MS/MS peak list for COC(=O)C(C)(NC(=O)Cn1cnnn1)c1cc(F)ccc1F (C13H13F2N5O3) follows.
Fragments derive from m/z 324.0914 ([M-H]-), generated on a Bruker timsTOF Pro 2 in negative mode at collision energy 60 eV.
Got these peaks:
69.0200:3[CHN4-] 73.0084:13[C6H-] 93.0149:100[C6H2F-] 99.0208:16 113.0212:66[C6H3F2-] 134.0412:4[C8H5FN-] 135.0254:9 137.0422:3 142.0289:3 160.0209:3[C9H3FNO-] 160.0313:2 162.0356:12[C9H5FNO-] 162.0446:3 166.0504:2 167.0179:5 202.0424:5
